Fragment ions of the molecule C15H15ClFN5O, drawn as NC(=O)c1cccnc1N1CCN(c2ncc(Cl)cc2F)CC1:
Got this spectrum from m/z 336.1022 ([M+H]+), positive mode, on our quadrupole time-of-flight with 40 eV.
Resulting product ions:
173.028 100 C7H7ClFN2+
147.056 41 C8H7N2O+
161.072 39
173.072 20 C10H9N2O+
185.028 15 C8H7ClFN2+
171.013 10 C7H5ClFN2+
301.066 9 C15H11ClFN4+
145.077 9 C9H9N2+
155.061 9
159.013 7 C6H5ClFN2+
133.076 4 C8H9N2+
156.997 4 C6H3ClFN2+
CCS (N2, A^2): 175.2
